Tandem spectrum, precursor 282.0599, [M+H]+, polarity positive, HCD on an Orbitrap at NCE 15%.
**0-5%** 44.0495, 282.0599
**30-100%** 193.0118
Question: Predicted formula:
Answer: C13H12FNO3S
Question: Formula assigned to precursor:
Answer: C13H13FNO3S+
Question: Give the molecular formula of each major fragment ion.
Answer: 193.0118 C10H6FOS+
Question: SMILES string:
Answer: c12ccc(F)cc1c(C)c(C(=O)NC(C)C(=O)O)s2
